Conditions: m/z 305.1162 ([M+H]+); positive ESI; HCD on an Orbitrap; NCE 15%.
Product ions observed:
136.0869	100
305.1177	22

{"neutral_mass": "304.1091", "fragments": "136.0869 C7H10N3+", "formula": "C15H17ClN4O", "smiles": "Cn1ncc2c1CCNC2C(=O)NCc1ccc(Cl)cc1"}
